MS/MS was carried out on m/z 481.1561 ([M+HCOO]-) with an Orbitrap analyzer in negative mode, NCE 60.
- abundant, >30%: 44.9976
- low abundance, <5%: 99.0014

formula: C20H25FN4O4S
smiles: CCOC(=O)N1CCN(C(=O)CSc2ncc(CO)n2Cc2ccc(F)cc2)CC1
